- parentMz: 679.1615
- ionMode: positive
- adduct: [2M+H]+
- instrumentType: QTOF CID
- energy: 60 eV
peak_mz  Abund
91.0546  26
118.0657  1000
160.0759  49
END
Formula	C18H14ClN3O2
Rdbe	13
Smiles	CC(=O)N1c2ccccc2CC1c1nc(-c2cccc(Cl)c2)no1
